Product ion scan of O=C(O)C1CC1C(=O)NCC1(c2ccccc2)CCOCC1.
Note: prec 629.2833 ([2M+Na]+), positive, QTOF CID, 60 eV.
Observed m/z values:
strong (>30%): 326.1367
medium (5-30%): 135.0066 214.1208
